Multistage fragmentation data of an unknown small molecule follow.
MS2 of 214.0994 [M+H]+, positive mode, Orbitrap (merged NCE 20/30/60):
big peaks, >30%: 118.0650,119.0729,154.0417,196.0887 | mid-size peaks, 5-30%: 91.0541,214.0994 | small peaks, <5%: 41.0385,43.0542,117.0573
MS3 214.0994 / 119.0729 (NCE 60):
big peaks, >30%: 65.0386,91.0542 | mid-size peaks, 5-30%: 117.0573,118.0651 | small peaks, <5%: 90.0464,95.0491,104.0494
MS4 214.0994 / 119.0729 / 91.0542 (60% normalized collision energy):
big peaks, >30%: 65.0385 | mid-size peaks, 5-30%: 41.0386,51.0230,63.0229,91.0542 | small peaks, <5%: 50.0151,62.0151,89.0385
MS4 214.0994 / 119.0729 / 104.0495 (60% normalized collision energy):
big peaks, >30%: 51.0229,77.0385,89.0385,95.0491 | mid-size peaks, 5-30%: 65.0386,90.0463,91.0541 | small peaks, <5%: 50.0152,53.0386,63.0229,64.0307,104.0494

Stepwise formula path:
C11H17ClNO+, minus C3H8ClO gives C8H9N+, minus CH2N gives C7H7+
C11H17ClNO+, minus C3H8ClO gives C8H9N+, minus CH3 gives C7H6N+
Question: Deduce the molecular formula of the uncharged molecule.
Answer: C11H16ClNO
Question: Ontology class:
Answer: Halobenzenes
Question: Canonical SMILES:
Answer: c1cccc(C(O)CNC(C)C)c1Cl
Question: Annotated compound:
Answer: Clorprenaline
